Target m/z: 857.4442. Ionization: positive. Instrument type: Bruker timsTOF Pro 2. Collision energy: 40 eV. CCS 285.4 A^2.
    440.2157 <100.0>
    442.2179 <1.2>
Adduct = [2M+Na]+
Neutral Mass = 417.2264
Formula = C22H31N3O5
Precursor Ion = C44H62N6NaO10+
Fragments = 440.2157 C22H31N3NaO5+
